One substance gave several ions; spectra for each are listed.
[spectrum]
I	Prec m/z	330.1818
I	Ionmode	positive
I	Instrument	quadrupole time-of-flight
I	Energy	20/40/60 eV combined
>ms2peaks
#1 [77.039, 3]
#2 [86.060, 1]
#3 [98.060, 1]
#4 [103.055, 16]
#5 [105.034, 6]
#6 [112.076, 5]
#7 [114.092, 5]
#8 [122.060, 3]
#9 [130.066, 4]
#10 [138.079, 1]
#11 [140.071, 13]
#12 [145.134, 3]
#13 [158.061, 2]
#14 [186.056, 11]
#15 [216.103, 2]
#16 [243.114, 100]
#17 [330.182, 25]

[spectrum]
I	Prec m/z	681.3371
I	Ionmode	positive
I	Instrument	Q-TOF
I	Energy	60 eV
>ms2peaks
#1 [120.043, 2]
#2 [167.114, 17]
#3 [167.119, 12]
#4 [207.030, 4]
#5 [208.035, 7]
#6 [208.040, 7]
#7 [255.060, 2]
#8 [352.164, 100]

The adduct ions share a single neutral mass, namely 329.1745 from 330.1818 as [M+H]+; 329.1739 from 681.3371 as [2M+Na]+.
FORMULA	C18H23N3O3
FRAGMENTS	from the [2M+Na]+ precursor, 352.164 C18H23N3NaO3+; 208.040 C13H6NO2+; 167.119 C9H15N2O+
SMILES	CN(CCN1CCOCC1)C(=O)Cc1coc(-c2ccccc2)n1
